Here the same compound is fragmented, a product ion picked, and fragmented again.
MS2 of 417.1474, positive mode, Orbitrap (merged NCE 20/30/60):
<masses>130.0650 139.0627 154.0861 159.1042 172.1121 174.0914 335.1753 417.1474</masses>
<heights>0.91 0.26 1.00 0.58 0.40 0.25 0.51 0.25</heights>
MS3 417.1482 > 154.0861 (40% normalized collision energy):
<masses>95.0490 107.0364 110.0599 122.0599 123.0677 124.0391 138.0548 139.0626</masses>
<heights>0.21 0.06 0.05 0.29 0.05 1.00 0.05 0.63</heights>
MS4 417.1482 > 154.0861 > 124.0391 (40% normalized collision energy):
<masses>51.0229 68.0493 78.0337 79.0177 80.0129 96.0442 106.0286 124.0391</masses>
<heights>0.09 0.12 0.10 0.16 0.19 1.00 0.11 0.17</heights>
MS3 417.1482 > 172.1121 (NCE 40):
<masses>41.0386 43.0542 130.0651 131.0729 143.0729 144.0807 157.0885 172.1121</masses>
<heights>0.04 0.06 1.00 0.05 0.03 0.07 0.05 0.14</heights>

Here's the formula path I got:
C21H25N2O5S+ -(C13H13NO3S)-> C8H12NO2+ -(C2H6)-> C6H6NO2+
{"adduct": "[M+H]+", "formula": "C21H24N2O5S", "smiles": "CCCn1cc(S(=O)(=O)CC(=O)Nc2ccc(OC)cc2OC)c2ccccc21"}
